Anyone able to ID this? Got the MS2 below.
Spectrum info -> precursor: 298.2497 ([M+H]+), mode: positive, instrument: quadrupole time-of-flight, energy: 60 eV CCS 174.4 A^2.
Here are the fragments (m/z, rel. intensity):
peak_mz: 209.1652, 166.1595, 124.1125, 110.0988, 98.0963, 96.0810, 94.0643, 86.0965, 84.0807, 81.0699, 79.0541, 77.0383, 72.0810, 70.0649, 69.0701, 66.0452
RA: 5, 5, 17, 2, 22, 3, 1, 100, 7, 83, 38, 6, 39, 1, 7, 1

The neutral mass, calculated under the [M+H]+ assumption, is 298.2497 - 1.0073 = 297.2424 Da.
The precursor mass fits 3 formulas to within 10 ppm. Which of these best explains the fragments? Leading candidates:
C16H31N3O2 +2.7 ppm, 98%
C9H28FN9O +7.9 ppm, 43%
C11H29F2N7 -9.5 ppm, 41%
Anyone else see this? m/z 166.1595 fits C11H20N+ from C16H31N3O2 but nothing from C9H28FN9O.
With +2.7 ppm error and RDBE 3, C16H31N3O2 fits the fragments better than the alternatives.
Assigned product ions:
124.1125 C8H14N+, loss of C8H18N2O2
98.0963 C6H12N+, loss of C10H20N2O2
86.0965 C5H12N+, loss of C11H20N2O2
84.0807 C5H10N+, loss of C11H22N2O2; tetrahydropyridinium (piperidine type)
81.0699 C6H9+, loss of C10H23N3O2
79.0541 C6H7+, loss of C10H25N3O2
72.0810 C4H10N+, loss of C12H22N2O2
Explained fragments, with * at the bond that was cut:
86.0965 *N1CCCCC1
84.0807 *N1CCCCC1
81.0699 *C1CCC(*)CC1
79.0541 *C1CCC(*)CC1
Best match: CC(C)(O)CNC(=O)NC1CCC(N2CCCCC2)CC1 [C16H31N3O2]
